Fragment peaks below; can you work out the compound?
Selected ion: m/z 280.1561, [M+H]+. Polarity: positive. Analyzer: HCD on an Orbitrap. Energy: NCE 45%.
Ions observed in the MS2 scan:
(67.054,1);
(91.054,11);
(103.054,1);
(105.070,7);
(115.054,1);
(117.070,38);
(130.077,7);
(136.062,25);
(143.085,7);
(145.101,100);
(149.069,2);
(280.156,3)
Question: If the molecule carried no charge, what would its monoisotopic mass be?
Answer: 279.1484
Question: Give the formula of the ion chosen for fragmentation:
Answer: C16H18N5+
Question: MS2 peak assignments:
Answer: 145.101 C11H13+, 136.062 C5H6N5+, 117.070 C9H9+
Question: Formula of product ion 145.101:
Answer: C11H13+
Question: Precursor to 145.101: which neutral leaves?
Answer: C5H5N5
Question: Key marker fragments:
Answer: 91.054 = benzyl/tropylium
Question: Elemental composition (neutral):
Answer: C16H17N5
Question: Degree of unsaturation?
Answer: 11
Question: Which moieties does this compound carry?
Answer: aniline nitrogen; benzene ring; pyrazole; pyrimidine
Question: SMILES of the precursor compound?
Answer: c12ccccc1CCCC2CNc1ncnc2[nH]ncc12
